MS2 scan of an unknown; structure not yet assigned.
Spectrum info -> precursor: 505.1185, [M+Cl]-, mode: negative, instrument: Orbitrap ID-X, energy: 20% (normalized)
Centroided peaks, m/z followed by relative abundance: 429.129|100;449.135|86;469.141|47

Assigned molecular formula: C23H21F3N6S. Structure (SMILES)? N#Cc1cc2cc(CN3CCC(Nc4ncnc5sc(CC(F)(F)F)cc45)CC3)ccc2[nH]1.
